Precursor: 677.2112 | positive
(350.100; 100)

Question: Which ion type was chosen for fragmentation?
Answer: [2M+Na]+
Question: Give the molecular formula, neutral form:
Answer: C18H17NO5
Question: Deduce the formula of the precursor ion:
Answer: C36H34N2NaO10+
Question: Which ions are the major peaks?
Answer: 350.100 C18H17NNaO5+
Question: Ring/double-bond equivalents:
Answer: 11
Question: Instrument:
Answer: Bruker timsTOF Pro 2
Question: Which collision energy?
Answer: 20 eV
Question: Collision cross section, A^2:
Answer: 238.9
